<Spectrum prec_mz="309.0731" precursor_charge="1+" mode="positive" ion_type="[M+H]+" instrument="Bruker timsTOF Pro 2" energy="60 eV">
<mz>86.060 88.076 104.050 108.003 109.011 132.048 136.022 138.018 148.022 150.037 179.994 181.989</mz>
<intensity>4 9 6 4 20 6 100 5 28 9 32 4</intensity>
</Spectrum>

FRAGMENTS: 179.994 C8H6NS2+; 150.037 C8H8NS+; 148.022 C8H6NS+; 136.022 C7H6NS+; 88.076 C4H10NO+
FORMULA: C14H16N2O2S2
SMILES: O=C(CSCc1nc2ccccc2s1)N1CCOCC1
